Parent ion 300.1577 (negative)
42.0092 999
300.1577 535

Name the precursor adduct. [M-H]-. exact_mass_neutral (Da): 301.1651. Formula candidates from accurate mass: C10H24FN3O6 (+0.2 ppm), C14H19N7O (-0.4 ppm), C16H22F3NO (-1.2 ppm), C9H19F4N7 (+3.9 ppm), C11H20FN7O2 (-4.2 ppm); 9 CHNOPSFCl formulas within 5 ppm. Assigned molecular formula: C14H19N7O. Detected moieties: benzene ring; imidazole. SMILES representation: CCCn1nnnc1NCc1ccc2c(c1)n(C)c(=O)n2C. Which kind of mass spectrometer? Orbitrap ID-X. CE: 15% (normalized).
